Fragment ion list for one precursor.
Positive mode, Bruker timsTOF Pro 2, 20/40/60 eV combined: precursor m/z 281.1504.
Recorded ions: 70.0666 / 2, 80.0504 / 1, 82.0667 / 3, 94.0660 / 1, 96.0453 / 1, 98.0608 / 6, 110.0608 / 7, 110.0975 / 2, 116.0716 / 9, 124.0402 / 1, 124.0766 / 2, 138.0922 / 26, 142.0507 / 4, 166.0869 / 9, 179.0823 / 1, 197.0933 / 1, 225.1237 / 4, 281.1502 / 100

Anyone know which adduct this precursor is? [M+H]+
Which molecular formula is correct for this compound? C14H20N2O4
Give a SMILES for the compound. CCc1noc(CC)c1CC(=O)N1CCC(C(=O)O)C1
